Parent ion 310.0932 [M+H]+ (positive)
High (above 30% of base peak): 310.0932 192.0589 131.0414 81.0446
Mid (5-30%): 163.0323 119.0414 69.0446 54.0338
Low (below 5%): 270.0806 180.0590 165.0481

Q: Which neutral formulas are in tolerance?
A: C13H13F2N5S (-0.2 ppm), C9H16ClF4N3O2 (-2.6 ppm), C10H11F4N5O2 (+3.4 ppm), C14H15NO7 (+3.5 ppm); 27 CHNOPSFCl formulas within 5 ppm
Q: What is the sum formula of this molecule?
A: C13H13F2N5S
Q: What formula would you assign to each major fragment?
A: 192.0589 C9H10N3S+, 163.0323 C8H7N2S+, 131.0414 C5H5F2N2+, 119.0414 C4H5F2N2+, 81.0446 C4H5N2+
Q: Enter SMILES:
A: FC(F)n1ccnc1CNc1ncnc2sc(C)c(C)c12
Q: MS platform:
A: Orbitrap ID-X, MSn scans merged into one pseudo-MS2
Q: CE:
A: stepped or merged NCE 15/20/30/40/60
